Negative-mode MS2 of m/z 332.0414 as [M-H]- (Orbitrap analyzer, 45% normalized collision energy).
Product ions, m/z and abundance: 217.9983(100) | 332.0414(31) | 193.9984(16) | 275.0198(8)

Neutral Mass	333.0492
Formula	C13H11ClF3N3O2
Precursor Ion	C13H10ClF3N3O2-
Smiles	Cn1c(Nc2ccc(Cl)c(C(F)(F)F)c2)cc(=O)n(C)c1=O
